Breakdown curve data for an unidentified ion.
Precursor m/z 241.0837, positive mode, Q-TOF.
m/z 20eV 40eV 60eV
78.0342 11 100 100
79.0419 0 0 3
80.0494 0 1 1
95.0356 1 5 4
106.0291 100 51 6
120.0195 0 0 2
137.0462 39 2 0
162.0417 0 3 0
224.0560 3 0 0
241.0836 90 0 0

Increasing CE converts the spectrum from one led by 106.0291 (C6H4NO+) to one led by 78.0342 (C5H4N+).
{"adduct": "[M+H]+", "formula": "C11H8N6O", "smiles": "O=C(Nc1ccnc2ncnn12)c1cccnc1"}
